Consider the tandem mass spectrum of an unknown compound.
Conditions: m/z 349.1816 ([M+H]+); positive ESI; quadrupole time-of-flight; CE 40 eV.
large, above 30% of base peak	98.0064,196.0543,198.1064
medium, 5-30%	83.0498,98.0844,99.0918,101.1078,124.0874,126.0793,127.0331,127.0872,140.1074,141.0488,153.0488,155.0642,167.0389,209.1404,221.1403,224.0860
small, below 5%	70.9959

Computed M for [M+H]+: 349.1816 - 1.0073 = 348.1743
Neutral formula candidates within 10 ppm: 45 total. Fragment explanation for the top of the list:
C13H25FN6O2S -0.1 ppm, 99%
C14H29N4O2PS -1.6 ppm, 99%
C16H24N6OS +3.1 ppm, 99%
C13H28N6OS2 -6.5 ppm, 82%
Rather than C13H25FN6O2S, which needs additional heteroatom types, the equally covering C16H24N6OS is selected (+3.1 ppm, RDBE 8).
MS2 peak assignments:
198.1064 C9H16N3S+, loss of C7H9N3O
196.0543 C8H10N3OS+, loss of C8H15N3
141.0488 C6H9N2S+, loss of C10H16N4O
140.1074 C8H14NO+, loss of C8H11N5S
124.0874 C6H10N3+, loss of C10H15N3OS
98.0064 C4H4NS+, loss of C12H21N5O
83.0498 C5H7O+, loss of C11H18N6S
Fragment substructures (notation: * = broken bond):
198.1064 *N1CCCN(Cc2cscn2)CC1
124.0874 *C(C(C)C)n1cncn1
98.0064 *Cc1cscn1
83.0498 *C(=O)C(*)C(C)C
We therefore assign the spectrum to c1(CN2CCCN(C(=O)C(C(C)C)n3cncn3)CC2)cscn1, a compound of formula C16H24N6OS.
